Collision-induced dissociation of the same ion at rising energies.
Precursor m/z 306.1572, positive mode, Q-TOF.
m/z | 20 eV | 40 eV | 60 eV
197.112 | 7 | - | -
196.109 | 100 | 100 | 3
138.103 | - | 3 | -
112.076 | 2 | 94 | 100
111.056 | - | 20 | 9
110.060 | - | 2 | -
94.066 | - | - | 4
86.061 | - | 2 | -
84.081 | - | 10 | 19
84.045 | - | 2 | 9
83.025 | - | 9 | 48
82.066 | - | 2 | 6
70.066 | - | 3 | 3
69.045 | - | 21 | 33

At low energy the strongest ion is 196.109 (C9H14N3O2+), but at high energy 112.076 (C6H10NO+) outgrows it.
Adduct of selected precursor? [M+H]+
Composition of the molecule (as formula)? C14H19N5O3
What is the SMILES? Cc1noc(C2CN(Cc3nc(C4CC4)no3)CC(C)O2)n1
